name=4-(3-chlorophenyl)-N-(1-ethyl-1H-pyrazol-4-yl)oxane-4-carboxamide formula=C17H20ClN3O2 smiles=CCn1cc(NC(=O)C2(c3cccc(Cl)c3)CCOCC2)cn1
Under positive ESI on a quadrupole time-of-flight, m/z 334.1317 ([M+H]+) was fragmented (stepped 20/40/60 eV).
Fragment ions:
m/z | 相対強度 % | 帰属
----- | ----- | -----
115.0554 | 5 | C9H7+
125.0161 | 16 | C7H6Cl+
128.0627 | 3 | C10H8+
129.0710 | 12 | C10H9+
130.0787 | 15 | C10H10+
137.0161 | 7 | C8H6Cl+
139.0318 | 5 | C8H8Cl+
141.0709 | 3 | C11H9+
142.0785 | 5 | C11H10+
151.0320 | 5 | C9H8Cl+
165.0475 | 18 | C10H10Cl+
177.0473 | 5 | C11H10Cl+
195.0581 | 8 | C11H12ClO+
334.1324 | 100 | C17H21ClN3O2+
CCS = 187.4
